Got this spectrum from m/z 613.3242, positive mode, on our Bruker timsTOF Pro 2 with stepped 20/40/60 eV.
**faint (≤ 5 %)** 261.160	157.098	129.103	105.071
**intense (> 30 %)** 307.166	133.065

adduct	[2M+H]+
formula	C16H22N2O4
fragments	307.166 C16H23N2O4+; 133.065 C9H9O+; 129.103 C6H13N2O+
smiles	C1(N(C)CC(=O)O)CN(C(=O)c2ccc(C)c(C)c2)CC1O
